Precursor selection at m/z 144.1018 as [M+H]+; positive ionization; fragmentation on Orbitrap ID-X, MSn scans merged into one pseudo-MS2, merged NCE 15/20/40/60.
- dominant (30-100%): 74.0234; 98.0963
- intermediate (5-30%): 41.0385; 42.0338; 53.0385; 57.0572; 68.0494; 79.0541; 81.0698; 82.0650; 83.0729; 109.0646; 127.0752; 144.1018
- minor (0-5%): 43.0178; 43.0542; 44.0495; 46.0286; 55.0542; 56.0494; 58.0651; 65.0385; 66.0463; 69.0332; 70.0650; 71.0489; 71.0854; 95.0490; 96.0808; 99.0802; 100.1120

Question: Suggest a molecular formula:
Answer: C7H13NO2
Question: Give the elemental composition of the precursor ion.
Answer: C7H14NO2+
Question: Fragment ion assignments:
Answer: 98.0963 C6H12N+; 81.0698 C6H9+; 74.0234 C2H4NO2+
Question: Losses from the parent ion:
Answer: CH2O2 (formic acid (or H2O + CO)) to 98.0963
Question: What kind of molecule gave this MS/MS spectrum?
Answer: Organic acids and derivatives / Carboxylic acids and derivatives
Question: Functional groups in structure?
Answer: carboxylic acid, primary amine
Question: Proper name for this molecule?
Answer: C7H13NO2
Question: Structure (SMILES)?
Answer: CC(C1CC1)C(N)C(=O)O
Question: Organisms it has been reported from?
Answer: Amanita castanopsidis
